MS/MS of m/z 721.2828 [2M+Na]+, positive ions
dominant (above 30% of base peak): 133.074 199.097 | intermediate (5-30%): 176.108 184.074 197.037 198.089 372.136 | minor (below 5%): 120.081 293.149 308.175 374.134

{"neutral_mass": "349.1460", "formula": "C17H23N3O3S", "precursor_ion": "C34H46N6NaO6S2+", "fragments": "198.089 C11H13NNaO+; 176.108 C11H14NO+; 133.074 C6H10N2Na+", "groups": "methoxy; aniline nitrogen; sulfonamide; benzene ring; imidazole", "smiles": "COc1ccc(C)c2c1N(S(=O)(=O)c1cn(C(C)C)cn1)CCC2", "instrument": "Bruker timsTOF Pro 2", "collision_energy": "60 eV", "ccs": "262.1"}
